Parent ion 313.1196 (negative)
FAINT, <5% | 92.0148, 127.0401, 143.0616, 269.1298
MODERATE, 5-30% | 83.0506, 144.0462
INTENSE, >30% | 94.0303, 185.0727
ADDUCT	[M-H]-
FORMULA	C17H18N2O4
FRAGMENTS	269.1298 C16H17N2O2-, 185.0727 C11H9N2O-, 127.0401 C6H7O3-, 94.0303 C5H4NO-, 83.0506 C5H7O-
SMILES	CC(C)(CC(=O)Nc1cccc(Oc2ccncc2)c1)C(=O)O
INSTRUMENT	Bruker timsTOF Pro 2
COLLISION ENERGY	40 eV
CCS	181.2
